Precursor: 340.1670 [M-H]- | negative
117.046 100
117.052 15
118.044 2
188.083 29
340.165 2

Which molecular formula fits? C19H23N3O3
Which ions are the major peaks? 188.083 C10H10N3O-, 117.046 C7H5N2-
Give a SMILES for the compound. COC(=O)C1C2CCC(C2)C1NC(=O)CCn1cnc2ccccc21
Annotated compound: methyl 3-[3-(1H-1,3-benzodiazol-1-yl)propanamido]bicyclo[2.2.1]heptane-2-carboxylate
Which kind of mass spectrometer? Bruker timsTOF Pro 2
Energy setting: 20/40/60 eV combined
CCS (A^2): 185.0
